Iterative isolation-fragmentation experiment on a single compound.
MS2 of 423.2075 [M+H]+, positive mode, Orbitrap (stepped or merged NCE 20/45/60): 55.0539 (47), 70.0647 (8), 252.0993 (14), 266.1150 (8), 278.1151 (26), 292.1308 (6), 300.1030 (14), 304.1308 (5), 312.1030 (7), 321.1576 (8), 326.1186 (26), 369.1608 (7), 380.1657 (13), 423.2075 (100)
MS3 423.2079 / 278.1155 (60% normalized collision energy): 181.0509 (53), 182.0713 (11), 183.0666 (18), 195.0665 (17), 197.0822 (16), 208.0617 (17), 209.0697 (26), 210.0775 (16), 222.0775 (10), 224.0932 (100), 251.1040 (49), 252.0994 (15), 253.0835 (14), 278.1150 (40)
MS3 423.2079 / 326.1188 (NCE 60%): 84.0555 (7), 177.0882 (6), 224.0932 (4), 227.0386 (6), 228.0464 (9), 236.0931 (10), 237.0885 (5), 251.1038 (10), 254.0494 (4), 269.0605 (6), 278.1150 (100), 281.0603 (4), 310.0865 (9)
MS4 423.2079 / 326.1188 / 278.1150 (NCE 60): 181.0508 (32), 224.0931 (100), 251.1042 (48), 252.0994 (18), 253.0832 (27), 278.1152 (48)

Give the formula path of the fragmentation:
C21H27N8S+, minus C6H11N gives C15H16N7S+, minus CH4S gives C14H12N7+
Q: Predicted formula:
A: C21H26N8S
Q: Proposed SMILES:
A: CSc1ccccc1Nc1nc(N2CCNCC2)nc2c(NCC3CC3)ncnc12
Q: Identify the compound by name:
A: KHK-IN-1
